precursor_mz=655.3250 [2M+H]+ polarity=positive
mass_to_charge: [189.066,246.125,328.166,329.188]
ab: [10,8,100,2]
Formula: C18H21N3O3
Precursor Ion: C36H43N6O6+
Name: N,1-diethyl-N-[(3-methylfuran-2-yl)methyl]-2-oxo-2,3-dihydro-1H-1,3-benzodiazole-5-carboxamide
Smiles: CCN(Cc1occc1C)C(=O)c1ccc2c(c1)[nH]c(=O)n2CC
Instrument: Bruker timsTOF Pro 2
Collision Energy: 20 eV
Ccs: 206.3
